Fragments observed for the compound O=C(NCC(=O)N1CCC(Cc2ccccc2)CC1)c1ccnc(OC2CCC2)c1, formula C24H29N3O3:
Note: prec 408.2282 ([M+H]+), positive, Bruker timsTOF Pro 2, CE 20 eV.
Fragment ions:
# S (above 30% of base peak)
176.144 [C12H18N+] 354.182 [C20H24N3O3+] 408.229 [C24H30N3O3+]
# M (5-30%)
205.098 [C11H13N2O2+] 233.093 [C12H13N2O3+] 336.171 [C20H22N3O2+]
# W (below 5%)
151.051 [C7H7N2O2+] 179.046 [C8H7N2O3+]
CCS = 218.9
